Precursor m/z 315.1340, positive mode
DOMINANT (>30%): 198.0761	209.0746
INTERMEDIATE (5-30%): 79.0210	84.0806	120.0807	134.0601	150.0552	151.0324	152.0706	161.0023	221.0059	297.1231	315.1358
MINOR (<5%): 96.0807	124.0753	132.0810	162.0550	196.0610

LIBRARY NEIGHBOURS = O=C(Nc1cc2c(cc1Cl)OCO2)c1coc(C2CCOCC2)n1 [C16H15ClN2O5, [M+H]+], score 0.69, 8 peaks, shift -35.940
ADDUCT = [M+H]+
CANDIDATE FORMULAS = C17H18N2O4 (+0.2 ppm), C10H24ClN4O3P (-2.3 ppm), C11H27N2O2PS2 (+5.0 ppm); 24 CHNOPSFCl formulas within 5 ppm
FORMULA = C17H18N2O4
SMILES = O=C(Nc1ccc2c(c1)COC2)c1coc(C2CCOCC2)n1
INSTRUMENT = Orbitrap ID-X
COLLISION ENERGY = NCE 30%
